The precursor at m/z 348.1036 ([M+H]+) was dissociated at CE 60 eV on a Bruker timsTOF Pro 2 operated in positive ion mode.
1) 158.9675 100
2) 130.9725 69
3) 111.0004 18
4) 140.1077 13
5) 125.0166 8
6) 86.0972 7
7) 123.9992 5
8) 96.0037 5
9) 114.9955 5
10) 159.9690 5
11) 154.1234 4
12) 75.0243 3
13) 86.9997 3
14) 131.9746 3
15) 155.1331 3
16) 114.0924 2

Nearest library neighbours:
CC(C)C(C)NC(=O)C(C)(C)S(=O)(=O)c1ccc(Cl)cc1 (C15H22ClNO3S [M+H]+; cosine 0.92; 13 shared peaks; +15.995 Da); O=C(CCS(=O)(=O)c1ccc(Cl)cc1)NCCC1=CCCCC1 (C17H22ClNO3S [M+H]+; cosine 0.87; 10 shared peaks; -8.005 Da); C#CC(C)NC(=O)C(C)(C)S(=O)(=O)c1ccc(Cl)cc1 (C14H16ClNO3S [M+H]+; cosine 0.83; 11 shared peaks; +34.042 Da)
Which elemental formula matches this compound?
C15H22ClNO4S
Annotate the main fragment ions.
158.9675 C6H4ClOS+, 130.9725 C5H4ClS+, 111.0004 C6H4Cl+
How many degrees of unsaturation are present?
5
Name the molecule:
2-(4-chlorobenzenesulfonyl)-N-(4-hydroxy-3-methylbutan-2-yl)-2-methylpropanamide
Please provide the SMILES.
CC(CO)C(C)NC(=O)C(C)(C)S(=O)(=O)c1ccc(Cl)cc1
